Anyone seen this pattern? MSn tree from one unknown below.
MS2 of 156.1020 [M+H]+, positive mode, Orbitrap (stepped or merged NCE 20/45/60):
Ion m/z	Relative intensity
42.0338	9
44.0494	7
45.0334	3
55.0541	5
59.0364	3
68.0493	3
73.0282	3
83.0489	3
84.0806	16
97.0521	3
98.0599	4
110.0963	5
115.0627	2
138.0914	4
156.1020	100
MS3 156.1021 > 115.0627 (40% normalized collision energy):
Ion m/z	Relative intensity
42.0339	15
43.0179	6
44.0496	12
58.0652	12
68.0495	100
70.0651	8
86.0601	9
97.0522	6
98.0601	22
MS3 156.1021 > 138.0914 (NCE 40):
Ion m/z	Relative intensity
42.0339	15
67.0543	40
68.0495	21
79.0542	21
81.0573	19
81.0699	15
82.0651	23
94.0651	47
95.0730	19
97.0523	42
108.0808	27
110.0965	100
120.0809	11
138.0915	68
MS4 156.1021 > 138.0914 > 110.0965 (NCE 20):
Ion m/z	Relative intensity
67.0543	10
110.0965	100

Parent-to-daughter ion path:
C8H14NO2+ -(C3H5)-> C5H9NO2+
C8H14NO2+ -(H2O)-> C8H12NO+ -(CO)-> C7H12N+
- Empirical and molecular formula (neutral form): C8H13NO2
- Class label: Organoheterocyclic compounds > Oxazinanes > Morpholines
- What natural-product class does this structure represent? Alkaloids > Ornithine alkaloids
- Structural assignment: CN1C2CC(O)CC1C1OC12
- What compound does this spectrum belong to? Scopine
